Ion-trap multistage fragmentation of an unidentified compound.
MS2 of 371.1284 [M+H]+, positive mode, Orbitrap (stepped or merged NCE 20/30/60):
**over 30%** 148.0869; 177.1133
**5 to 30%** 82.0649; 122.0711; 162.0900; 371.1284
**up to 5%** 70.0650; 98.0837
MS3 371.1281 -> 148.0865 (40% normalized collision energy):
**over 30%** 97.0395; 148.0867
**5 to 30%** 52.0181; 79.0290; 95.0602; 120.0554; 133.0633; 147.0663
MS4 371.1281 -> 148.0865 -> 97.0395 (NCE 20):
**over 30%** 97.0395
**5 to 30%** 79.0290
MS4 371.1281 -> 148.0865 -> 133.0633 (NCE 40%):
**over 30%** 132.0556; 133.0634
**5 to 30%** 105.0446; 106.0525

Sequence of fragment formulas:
C17H19N6O2S+ -(C9H9N3O2S)-> C8H10N3+ -(CH3)-> C7H7N3+
Formula: C17H18N6O2S
Smiles: O=C(CN1CCN(c2cnccn2)CC1)Nc1nc(-c2ccco2)cs1
